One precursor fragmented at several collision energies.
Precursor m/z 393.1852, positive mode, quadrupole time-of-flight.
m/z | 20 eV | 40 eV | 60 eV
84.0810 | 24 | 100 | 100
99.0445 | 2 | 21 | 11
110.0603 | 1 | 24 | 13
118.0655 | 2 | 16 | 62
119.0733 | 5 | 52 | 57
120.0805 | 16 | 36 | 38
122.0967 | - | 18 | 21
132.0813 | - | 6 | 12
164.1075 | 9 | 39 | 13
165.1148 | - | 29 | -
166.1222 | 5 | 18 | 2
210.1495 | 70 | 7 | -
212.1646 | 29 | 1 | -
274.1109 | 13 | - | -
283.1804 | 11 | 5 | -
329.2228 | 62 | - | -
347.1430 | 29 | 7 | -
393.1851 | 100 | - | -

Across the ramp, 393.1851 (C20H29N2O4S+) is the base peak at the low end and 84.0810 (C5H10N+) at the high end.
Adduct: [M+H]+
Fragments: 347.1430 C18H23N2O3S+, 274.1109 C12H20NO4S+, 212.1646 C12H22NO2+, 210.1495 C12H20NO2+, 166.1222 C10H16NO+, 165.1148 C10H15NO+, 164.1075 C10H14NO+, 132.0813 C9H10N+
Formula: C20H28N2O4S
Smiles: CCOC1CC(C(=O)N2CCCC(S(=O)(=O)N3CCc4ccccc43)C2)C1
